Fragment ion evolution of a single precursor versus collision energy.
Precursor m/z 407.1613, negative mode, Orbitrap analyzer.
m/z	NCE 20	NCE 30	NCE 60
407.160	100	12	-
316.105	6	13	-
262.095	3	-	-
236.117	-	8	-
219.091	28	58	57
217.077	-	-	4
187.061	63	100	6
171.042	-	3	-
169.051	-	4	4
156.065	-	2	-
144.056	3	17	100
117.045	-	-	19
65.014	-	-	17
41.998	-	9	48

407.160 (C24H19N6O-) is most intense at low collision energy but is overtaken by 144.056 (C8H6N3-) at high collision energy.
- Give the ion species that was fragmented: [M-H]-
- Peak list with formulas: 316.105 C17H12N6O-; 219.091 C15H11N2-; 187.061 C9H7N4O-; 144.056 C8H6N3-; 117.045 C7H5N2-; 65.014 C3HN2-; 41.998 CNO-
- Empirical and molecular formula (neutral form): C24H20N6O
- Elucidated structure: O=C(NC(Cc1ccccc1)c1nc2ccccc2[nH]1)c1cc(-c2ccccn2)n[nH]1
